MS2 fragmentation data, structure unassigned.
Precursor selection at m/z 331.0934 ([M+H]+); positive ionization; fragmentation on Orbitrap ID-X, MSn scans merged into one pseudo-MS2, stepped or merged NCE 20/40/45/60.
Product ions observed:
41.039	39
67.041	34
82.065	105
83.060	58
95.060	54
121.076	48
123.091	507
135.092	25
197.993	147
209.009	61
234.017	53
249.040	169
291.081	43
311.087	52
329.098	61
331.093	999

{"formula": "C14H14ClF3N4", "smiles": "FC(F)(F)c1cnc(N2CC(Cn3ccnc3C)C2)c(Cl)c1"}
